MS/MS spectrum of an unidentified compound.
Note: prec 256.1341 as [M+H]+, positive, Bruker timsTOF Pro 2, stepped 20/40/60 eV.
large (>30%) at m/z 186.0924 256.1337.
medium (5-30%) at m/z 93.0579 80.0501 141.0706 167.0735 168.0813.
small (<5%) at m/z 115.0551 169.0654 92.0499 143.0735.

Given [M+H]+, one obtains M = 256.1341 - 1.0073 = 255.1268 Da.
Of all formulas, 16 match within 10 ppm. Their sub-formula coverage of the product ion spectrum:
C16H17NO2 +3.5 ppm, 100%
C6H15F2N7O2 +5.1 ppm, 93%
C9H14FN7O +9.6 ppm, 100%
Coverage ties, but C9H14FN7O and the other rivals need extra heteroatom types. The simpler C16H17NO2 is right (+3.5 ppm; RDBE 9).
Working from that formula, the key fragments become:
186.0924 C12H12NO+, loss of C4H6O
169.0654 C12H9O+, loss of C4H9NO
168.0813 C12H10N+, loss of C4H8O2
167.0735 C12H9N+, loss of C4H9O2
141.0706 C11H9+, loss of C5H9NO2
93.0579 C6H7N+, loss of C10H11O2
80.0501 C5H6N+, loss of C11H12O2
Verdict: N-(3-phenoxyphenyl)butanamide, formula C16H17NO2, SMILES CCCC(=O)Nc1cccc(Oc2ccccc2)c1.
